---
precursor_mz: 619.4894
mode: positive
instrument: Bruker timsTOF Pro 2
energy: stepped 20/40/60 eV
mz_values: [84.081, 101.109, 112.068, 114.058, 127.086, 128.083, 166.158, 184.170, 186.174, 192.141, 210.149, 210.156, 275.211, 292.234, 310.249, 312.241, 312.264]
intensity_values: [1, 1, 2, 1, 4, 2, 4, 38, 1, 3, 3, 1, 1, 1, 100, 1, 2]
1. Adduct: [2M+H]+
2. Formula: C17H31N3O2
3. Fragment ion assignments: 310.249 C17H32N3O2+; 184.170 C11H22NO+; 127.086 C6H11N2O+
4. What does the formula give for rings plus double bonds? 4
5. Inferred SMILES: CC1CCC(O)C(C2CCCN2C(=O)NCC2(N)CCC2)C1
